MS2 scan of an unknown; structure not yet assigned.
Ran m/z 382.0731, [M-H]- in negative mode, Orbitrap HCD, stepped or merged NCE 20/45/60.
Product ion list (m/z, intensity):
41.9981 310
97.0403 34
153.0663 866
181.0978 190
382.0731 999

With [M-H]- as the ion type, we get M = 382.0731 + 1.0073 = 383.0804.
76 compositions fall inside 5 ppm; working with C17H19Cl2N3O3 (+0.1 ppm; RDBE 9).
Interpretation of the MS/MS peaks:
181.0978 C9H13N2O2-, loss of C8H5Cl2NO
153.0663 C7H9N2O2-, loss of C10H9Cl2NO
97.0403 C4H5N2O-, loss of C13H13Cl2NO2
41.9981 CNO-, loss of C16H18Cl2N2O2; cyanate
These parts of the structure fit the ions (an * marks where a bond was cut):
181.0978 *C(C)N1C(=O)NC2(CCCC2)C1=O
153.0663 *N1C(=O)NC2(CCCC2)C1=O
Verdict: CC(C(=O)NCc1ccc(Cl)cc1Cl)N1C(=O)NC2(CCCC2)C1=O (formula C17H19Cl2N3O3).
